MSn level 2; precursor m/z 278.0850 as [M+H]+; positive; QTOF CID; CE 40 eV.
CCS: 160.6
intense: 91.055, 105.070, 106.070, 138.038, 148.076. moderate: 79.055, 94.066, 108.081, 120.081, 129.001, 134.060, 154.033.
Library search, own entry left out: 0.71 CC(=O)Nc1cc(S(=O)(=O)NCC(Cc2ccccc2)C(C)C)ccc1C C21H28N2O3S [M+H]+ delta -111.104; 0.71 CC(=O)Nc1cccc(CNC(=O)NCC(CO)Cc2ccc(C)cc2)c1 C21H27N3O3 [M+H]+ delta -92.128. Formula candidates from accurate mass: C14H15NO3S (+1.7 ppm), C15H8FN5 (+4.9 ppm), C9H15F4NO2S (+6.4 ppm); 29 CHNOPSFCl formulas within 10 ppm. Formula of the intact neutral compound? C14H15NO3S. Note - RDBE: 8. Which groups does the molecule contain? amide; benzene ring; furan. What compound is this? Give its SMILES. Cc1ccc(NC(=O)CS(=O)c2ccoc2C)cc1.
